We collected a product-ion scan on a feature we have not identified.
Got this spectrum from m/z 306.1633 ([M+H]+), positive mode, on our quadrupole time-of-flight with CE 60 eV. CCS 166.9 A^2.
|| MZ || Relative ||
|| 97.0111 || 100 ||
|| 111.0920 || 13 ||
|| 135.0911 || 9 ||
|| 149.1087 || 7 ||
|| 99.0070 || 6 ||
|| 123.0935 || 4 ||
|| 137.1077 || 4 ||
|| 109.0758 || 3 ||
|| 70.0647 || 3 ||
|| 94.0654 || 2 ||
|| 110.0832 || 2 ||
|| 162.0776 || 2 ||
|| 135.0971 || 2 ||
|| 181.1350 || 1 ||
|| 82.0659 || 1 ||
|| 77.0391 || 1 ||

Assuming [M+H]+, what neutral mass results? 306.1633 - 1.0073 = 305.1560 Da.
Mass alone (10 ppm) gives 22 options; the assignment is C16H23N3OS, error -0.5 ppm, RDBE 7.
Peak-by-peak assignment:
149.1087 C9H13N2+, loss of C7H11NOS
137.1077 C8H13N2+, loss of C8H11NOS
135.0911 C8H11N2+, loss of C8H13NOS
111.0920 C6H11N2+, loss of C10H13NOS
97.0111 C5H5S+, loss of C11H19N3O
Name: [(thiophen-3-yl)methyl]({[2-(1,3,5-trimethyl-1H-pyrazol-4-yl)oxolan-3-yl]methyl})amine; Formula: C16H23N3OS; SMILES: c1sccc1CNCC1CCOC1c1c(C)nn(C)c1C
